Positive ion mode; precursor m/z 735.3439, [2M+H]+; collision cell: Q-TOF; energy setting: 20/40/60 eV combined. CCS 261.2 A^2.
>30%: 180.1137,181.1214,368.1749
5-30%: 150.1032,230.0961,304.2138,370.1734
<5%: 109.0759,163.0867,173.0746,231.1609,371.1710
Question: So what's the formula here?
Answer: C16H25N5O3S
Question: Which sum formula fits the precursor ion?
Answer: C32H51N10O6S2+
Question: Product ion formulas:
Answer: 368.1749 C16H26N5O3S+, 230.0961 C9H16N3O2S+, 180.1137 C9H14N3O+, 150.1032 C8H12N3+
Question: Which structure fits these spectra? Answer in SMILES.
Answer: CCn1cc(C2CN(S(=O)(=O)c3cn(CC(C)C)cn3)CCO2)cn1
